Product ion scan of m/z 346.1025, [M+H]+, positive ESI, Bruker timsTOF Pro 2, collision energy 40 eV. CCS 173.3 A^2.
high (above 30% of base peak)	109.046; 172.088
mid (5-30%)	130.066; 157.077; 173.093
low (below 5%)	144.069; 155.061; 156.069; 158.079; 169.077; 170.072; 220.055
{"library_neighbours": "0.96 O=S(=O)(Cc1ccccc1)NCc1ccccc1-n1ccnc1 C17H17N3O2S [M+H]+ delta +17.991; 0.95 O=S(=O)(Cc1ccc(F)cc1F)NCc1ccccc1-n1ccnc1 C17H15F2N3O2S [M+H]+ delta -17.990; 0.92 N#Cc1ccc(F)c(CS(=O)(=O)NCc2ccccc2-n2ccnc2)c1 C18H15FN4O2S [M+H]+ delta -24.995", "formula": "C17H16FN3O2S", "groups": "sulfonamide, benzene ring, imidazole, aryl fluoride", "smiles": "c1cccc(F)c1CS(=O)(=O)NCc1ccccc1-n1ccnc1"}
